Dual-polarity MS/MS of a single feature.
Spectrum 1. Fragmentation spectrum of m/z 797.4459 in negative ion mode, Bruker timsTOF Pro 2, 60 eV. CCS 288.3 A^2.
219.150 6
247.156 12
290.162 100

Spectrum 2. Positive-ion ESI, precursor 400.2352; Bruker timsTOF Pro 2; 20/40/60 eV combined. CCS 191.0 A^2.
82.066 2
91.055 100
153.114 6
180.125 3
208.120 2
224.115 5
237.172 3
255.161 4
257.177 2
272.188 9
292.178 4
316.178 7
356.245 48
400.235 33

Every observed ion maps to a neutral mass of 399.2266 from 797.4459 as [2M-H]-, 399.2279 from 400.2352 as [M+H]+.
Best-fit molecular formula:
C21H29N5O3
What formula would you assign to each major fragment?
from the [2M-H]- precursor, 290.162 C14H20N5O2-, 247.156 C13H19N4O-
Top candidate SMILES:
CC(C)CC(=O)N1CCC(c2n[nH]c(CNC(=O)OCc3ccccc3)n2)CC1
